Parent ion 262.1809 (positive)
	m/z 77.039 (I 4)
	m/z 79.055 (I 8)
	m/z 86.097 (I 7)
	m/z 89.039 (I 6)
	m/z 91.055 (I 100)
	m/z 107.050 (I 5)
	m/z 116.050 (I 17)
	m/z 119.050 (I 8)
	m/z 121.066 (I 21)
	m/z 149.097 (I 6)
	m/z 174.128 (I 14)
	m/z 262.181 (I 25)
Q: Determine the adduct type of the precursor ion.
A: [M+H]+
Q: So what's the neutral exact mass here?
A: 261.1729
Q: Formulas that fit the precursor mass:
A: C9H23N7S (+0.2 ppm), C13H24FNO3 (-1.5 ppm), C16H23NO2 (+2.9 ppm), C11H24ClN5 (+6.1 ppm), C9H20FN7O (+8.8 ppm)
Q: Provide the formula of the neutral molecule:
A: C16H23NO2
Q: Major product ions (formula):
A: 174.128 C12H16N+, 149.097 C10H13O+, 116.050 C8H6N+, 91.055 C7H7+, 89.039 C7H5+, 86.097 C5H12N+, 79.055 C6H7+, 77.039 C6H5+
Q: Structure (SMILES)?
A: CC(C)(C(=O)O)C(NCC1CCC1)c1ccccc1
Q: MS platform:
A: Bruker timsTOF Pro 2
Q: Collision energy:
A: 20/40/60 eV combined
Q: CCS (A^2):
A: 163.2
